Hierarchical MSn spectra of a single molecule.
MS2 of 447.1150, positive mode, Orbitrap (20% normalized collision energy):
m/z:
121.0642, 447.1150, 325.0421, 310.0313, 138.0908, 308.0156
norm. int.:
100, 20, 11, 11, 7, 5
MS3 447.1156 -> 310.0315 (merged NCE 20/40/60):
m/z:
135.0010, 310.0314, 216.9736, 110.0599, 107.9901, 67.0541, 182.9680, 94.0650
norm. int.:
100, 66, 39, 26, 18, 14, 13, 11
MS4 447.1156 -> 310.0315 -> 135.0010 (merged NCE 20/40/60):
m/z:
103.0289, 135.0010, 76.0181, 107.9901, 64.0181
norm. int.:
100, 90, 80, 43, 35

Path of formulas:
C20H23N4O4S2+ -(C8H11NO)-> C12H12N3O3S2+ -(C6H9NO3S)-> C6H3N2S+
Q: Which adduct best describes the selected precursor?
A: [M+H]+
Q: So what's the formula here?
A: C20H22N4O4S2
Q: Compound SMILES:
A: O(C)c1cccc(CNC(=O)C2CCCN(S(=O)(=O)c3cccc4nsnc34)C2)c1
